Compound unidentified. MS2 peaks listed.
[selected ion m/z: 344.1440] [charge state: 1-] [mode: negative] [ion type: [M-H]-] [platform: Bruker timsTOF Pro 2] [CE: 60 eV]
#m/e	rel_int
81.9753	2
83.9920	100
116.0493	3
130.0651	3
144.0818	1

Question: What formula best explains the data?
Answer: C18H23N3O2S
Question: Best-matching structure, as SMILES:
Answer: O=C(NCC(=O)NC(C)(CC)c1nccs1)c1cc(C)cc(C)c1
